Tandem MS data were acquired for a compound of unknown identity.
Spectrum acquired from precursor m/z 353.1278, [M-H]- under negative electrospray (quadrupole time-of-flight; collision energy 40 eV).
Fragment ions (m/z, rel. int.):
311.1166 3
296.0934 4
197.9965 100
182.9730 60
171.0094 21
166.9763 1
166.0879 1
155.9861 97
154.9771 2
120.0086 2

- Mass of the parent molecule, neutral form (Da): 354.1346
- Which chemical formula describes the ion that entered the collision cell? C17H22ClN2O4-
- Interpreted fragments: 311.1166 C15H20ClN2O3-, 197.9965 C8H5ClNO3-
- Formula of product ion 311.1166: C15H20ClN2O3-
- Neutral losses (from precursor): C2H2O (ketene) to 311.1166
- Determine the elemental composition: C17H23ClN2O4
- Index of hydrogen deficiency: 7
- Moieties: amide, methoxy, benzene ring, aryl chloride
- Which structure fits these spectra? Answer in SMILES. COc1cc(OC)c(NC(=O)C(NC(C)=O)C2CCCC2)cc1Cl
